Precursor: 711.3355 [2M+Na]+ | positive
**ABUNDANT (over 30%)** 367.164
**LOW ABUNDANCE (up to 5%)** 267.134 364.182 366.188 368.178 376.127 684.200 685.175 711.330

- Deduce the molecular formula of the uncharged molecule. C19H24N2O4
- Structure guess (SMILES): O=C(NC1(C(=O)O)CCC1)c1ccc(CNC(=O)C2CCCC2)cc1
- Instrument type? Bruker timsTOF Pro 2
- Energy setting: 20 eV
- CCS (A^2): 265.0
